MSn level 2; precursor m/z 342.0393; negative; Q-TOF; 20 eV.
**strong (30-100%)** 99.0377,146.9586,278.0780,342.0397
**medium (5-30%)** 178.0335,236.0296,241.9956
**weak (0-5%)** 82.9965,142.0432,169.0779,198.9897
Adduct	[M-H]-
Formula	C13H14FN3O3S2
Smiles	Cc1[nH]nc(C(=O)NC2CC(C)S(=O)(=O)c3sccc32)c1F
